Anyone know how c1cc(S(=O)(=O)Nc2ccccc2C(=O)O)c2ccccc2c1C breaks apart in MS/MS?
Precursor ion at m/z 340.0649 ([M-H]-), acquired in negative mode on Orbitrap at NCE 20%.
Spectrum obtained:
135.032 (3, C7H5NO2-), 232.112 (8), 296.074 (10, C17H14NO2S-), 340.064 (100, C18H14NO4S-)
